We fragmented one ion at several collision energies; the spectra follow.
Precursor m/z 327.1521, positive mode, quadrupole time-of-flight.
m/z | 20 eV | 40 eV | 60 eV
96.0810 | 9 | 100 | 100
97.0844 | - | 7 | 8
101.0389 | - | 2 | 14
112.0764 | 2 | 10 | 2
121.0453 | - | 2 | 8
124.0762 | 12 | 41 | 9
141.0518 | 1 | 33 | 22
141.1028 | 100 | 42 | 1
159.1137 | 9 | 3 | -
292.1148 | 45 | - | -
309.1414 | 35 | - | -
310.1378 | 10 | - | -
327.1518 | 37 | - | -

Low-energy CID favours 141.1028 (C7H13N2O+), whereas high-energy CID favours 96.0810 (C6H10N+).
Precursor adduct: [M+H]+. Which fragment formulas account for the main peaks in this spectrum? 309.1414 C16H19F2N2O2+; 292.1148 C16H16F2NO2+; 141.1028 C7H13N2O+; 141.0518 C8H7F2+; 124.0762 C7H10NO+; 112.0764 C6H10NO+; 101.0389 C8H5+; 96.0810 C6H10N+. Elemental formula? C16H20F2N2O3. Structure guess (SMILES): N1(C(=O)CCc2cccc(F)c2F)CCCC(O)(CC(N)=O)C1.
